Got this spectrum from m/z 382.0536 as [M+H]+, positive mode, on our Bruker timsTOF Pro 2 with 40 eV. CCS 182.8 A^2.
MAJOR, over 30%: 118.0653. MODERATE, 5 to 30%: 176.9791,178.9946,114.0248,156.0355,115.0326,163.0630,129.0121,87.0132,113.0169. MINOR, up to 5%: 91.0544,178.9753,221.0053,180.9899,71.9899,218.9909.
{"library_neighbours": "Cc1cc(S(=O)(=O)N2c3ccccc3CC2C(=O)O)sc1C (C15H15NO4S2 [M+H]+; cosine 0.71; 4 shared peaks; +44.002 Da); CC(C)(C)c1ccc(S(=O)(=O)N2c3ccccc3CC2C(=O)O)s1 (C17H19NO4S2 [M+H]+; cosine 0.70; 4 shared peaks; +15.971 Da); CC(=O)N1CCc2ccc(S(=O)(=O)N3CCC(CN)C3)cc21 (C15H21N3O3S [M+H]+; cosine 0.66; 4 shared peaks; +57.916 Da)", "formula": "C15H15N3O5S2", "rdbe": "10", "groups": "carboxylic acid; amide; aniline nitrogen; sulfonamide; benzene ring; thiazole", "name": "1-[(2-acetamido-4-methyl-1,3-thiazol-5-yl)sulfonyl]-2,3-dihydro-1H-indole-2-carboxylic acid", "smiles": "CC(=O)Nc1nc(C)c(S(=O)(=O)N2c3ccccc3CC2C(=O)O)s1"}
